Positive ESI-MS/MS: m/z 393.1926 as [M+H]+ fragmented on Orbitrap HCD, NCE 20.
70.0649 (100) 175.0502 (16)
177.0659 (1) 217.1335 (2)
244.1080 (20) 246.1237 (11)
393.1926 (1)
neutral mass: 392.1848
formula: C22H24N4O3
precursor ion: C22H25N4O3+
fragments: 246.1237 C13H16N3O2+; 244.1080 C13H14N3O2+; 175.0502 C9H7N2O2+; 70.0649 C4H8N+
groups: methoxy, urea, benzene ring, pyrrolidine
smiles: COc1cccc(-c2noc(C3CCCN3C(=O)Nc3cc(C)cc(C)c3)n2)c1
name: N-(3,5-dimethylphenyl)-2-[3-(3-methoxyphenyl)-1,2,4-oxadiazol-5-yl]pyrrolidine-1-carboxamide
